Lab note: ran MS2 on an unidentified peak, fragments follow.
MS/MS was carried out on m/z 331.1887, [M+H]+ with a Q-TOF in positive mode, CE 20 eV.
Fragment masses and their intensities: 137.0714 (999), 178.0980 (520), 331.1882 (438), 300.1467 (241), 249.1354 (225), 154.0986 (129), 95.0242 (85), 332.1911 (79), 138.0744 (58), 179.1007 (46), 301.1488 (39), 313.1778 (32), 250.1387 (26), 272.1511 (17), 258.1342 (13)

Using [M+H]+, the arithmetic 331.1887 - 1.0073 gives 330.1814 Da for M.
Mass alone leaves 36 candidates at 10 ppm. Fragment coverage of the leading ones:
C10H28Cl2N8 +0.1 ppm, 70%
C13H23FN6O3 -0.4 ppm, 79%
C16H22N6O2 +3.0 ppm, 90%
C13H26ClF3N4 +4.9 ppm, 73%
C11H23ClN10 +5.6 ppm, 80%
Peak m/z 154.0986 is consistent with C7H12N3O+, a subformula of C16H22N6O2 but not of C11H23ClN10.
With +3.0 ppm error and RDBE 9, C16H22N6O2 fits the fragments better than the alternatives.
Taking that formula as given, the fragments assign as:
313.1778 C16H21N6O+, loss of water (H2O)
300.1467 C15H18N5O2+, loss of methylamine (CH5N)
249.1354 C12H17N4O2+, loss of C4H6N2
178.0980 C9H12N3O+, loss of C7H11N3O
154.0986 C7H12N3O+, loss of C9H11N3O
137.0714 C7H9N2O+, loss of C9H14N4O
95.0242 C4H3N2O+, loss of C12H20N4O
The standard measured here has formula C16H22N6O2 and structure CC(C)n1cc(C(=O)NC2CC(=O)N(C)C2c2ccnn2C)cn1.
